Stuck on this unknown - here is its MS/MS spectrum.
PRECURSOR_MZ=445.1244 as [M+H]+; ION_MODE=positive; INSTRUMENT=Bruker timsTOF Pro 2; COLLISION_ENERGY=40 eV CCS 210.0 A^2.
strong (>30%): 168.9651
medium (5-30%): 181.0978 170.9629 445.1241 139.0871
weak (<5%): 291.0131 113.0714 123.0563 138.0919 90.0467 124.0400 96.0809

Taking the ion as [M+H]+, the neutral mass is 445.1244 - 1.0073 = 444.1171 Da.
The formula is C21H25BrN4O2 (+2.3 ppm, RDBE 11).
Major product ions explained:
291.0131 C13H12BrN2O+, loss of C8H14N2O
181.0978 C9H13N2O2+, loss of C12H13BrN2
168.9651 C7H6Br+, loss of C14H20N4O2
139.0871 C7H11N2O+, loss of C14H15BrN2O
Bond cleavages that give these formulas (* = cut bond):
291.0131 *C(=O)c1c(C)nn(Cc2cccc(Br)c2)c1C
181.0978 *C(=O)N1CCC2(CC1)CNC(=O)C2
168.9651 *Cc1cccc(Br)c1
Compound: 8-{1-[(3-bromophenyl)methyl]-3,5-dimethyl-1H-pyrazole-4-carbonyl}-2,8-diazaspiro[4.5]decan-3-one. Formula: C21H25BrN4O2. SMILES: c1c(Br)cccc1Cn1nc(C)c(C(=O)N2CCC3(CC2)CNC(=O)C3)c1C.
